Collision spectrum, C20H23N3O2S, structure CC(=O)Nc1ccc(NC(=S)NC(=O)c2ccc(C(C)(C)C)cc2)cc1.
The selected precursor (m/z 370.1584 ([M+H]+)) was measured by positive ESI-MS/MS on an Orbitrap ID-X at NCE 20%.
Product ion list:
large (above 30% of base peak): 178.1231 161.0964
medium (5-30%): 151.0868 370.1591
small (below 5%): 193.0434
